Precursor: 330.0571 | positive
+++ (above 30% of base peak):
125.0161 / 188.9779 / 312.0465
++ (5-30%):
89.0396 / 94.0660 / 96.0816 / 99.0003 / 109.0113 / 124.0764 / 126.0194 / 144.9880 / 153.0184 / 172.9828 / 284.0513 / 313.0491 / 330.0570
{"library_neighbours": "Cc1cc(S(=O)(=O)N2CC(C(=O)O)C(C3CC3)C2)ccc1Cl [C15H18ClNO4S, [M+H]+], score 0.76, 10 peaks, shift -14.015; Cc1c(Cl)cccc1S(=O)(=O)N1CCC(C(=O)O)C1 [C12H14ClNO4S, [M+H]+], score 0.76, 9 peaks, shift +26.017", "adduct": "[M+H]+", "formula": "C14H16ClNO4S", "fragments": "312.0465 C14H15ClNO3S+; 284.0513 C13H15ClNO2S+; 188.9779 C7H6ClO2S+; 172.9828 C7H6ClOS+; 125.0161 C7H6Cl+; 96.0816 C6H10N+; 94.0660 C6H8N+; 89.0396 C7H5+", "smiles": "Cc1cc(Cl)ccc1S(=O)(=O)N1CC2CC1(C(=O)O)C2C", "name": "rac-(1R,4S,5S)-2-(4-chloro-2-methylbenzenesulfonyl)-5-methyl-2-azabicyclo[2.1.1]hexane-1-carboxylic acid", "instrument": "Bruker timsTOF Pro 2", "collision_energy": "20/40/60 eV combined", "ccs": "165.1"}
